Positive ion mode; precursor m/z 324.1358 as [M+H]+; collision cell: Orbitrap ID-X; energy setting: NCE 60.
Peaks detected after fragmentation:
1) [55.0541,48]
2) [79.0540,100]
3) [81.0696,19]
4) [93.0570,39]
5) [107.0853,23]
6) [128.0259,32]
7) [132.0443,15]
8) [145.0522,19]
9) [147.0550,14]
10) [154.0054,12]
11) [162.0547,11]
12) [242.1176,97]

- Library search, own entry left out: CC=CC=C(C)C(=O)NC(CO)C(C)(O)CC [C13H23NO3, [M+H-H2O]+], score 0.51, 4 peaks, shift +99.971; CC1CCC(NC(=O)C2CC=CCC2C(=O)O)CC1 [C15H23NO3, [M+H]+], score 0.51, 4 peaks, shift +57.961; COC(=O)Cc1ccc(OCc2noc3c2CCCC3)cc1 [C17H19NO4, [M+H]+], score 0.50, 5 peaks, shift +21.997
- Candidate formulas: C7H20ClF2N7O3 (+0.3 ppm), C17H22ClNO3 (-0.9 ppm), C13H20F3N3OS (+1.9 ppm), C9H22N7O2PS (-2.5 ppm), C10H22ClN7OS (-3.0 ppm); 22 CHNOPSFCl formulas within 5 ppm
- Anyone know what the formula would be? C17H22ClNO3
- Canonical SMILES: CCOC(=O)c1ccc(Cl)c(NC(=O)CCC2CCCC2)c1
